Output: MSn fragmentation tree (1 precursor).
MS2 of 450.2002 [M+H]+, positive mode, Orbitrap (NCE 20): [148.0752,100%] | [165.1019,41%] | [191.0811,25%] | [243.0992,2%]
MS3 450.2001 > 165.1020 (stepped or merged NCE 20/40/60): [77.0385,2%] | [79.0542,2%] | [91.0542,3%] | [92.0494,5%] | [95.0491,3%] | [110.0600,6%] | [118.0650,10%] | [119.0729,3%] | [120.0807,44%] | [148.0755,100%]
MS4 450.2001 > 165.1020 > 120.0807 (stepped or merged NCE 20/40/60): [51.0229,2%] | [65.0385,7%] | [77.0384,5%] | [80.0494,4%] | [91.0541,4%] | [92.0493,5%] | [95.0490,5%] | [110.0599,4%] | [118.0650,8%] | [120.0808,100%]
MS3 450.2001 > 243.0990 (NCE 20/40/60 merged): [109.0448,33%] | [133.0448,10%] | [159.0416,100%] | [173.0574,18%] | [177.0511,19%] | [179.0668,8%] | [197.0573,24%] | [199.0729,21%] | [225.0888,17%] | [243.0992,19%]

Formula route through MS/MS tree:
C23H27F3N3O3+ -(C14H14F3NO2)-> C9H13N2O+ -(CH3NO)-> C8H10N+
C23H27F3N3O3+ -(C10H13N3O2)-> C13H14F3O+
What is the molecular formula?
C23H26F3N3O3
Suggested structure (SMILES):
O=C(NCc1cc2c([nH]c1=O)CCC2)NC(c1cccc(C(F)(F)F)c1)C1CCOCC1
